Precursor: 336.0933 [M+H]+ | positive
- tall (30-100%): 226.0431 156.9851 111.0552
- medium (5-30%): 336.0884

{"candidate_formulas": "C10H17ClF3N3O4 (+0.2 ppm), C16H18ClN3OS (+0.3 ppm), C15H18N3O2PS (+0.9 ppm); 37 CHNOPSFCl formulas within 5 ppm", "formula": "C16H18ClN3OS", "smiles": "CN1CCN(c2c(Cl)cccc2NC(=O)c2cccs2)CC1", "instrument": "Orbitrap ID-X", "collision_energy": "NCE 20%"}
